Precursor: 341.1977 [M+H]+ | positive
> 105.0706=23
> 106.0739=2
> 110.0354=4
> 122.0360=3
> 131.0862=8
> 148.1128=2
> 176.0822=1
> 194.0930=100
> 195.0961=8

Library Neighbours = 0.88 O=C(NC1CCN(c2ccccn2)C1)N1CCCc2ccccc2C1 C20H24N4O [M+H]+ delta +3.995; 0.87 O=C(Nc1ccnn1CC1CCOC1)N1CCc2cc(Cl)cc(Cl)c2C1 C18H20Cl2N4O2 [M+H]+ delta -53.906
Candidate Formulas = C16H33FO2S2 (-0.5 ppm), C13H30Cl2N6 (-1.4 ppm), C19H24N4O2 (+1.5 ppm), C15H20N10 (+9.4 ppm); 39 CHNOPSFCl formulas within 10 ppm
Formula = C19H24N4O2
Fragments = 194.0930 C9H12N3O2+; 131.0862 C10H11+; 110.0354 C4H4N3O+; 105.0706 C8H9+
Groups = urea; benzene ring; pyrazole
Smiles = c1cc(NC(=O)N2CCCc3ccccc3C2)n(CC2CCOC2)n1
Name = N-{1-[(oxolan-3-yl)methyl]-1H-pyrazol-5-yl}-2,3,4,5-tetrahydro-1H-2-benzazepine-2-carboxamide
Instrument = Bruker timsTOF Pro 2
Collision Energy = 40 eV
Ccs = 180.2
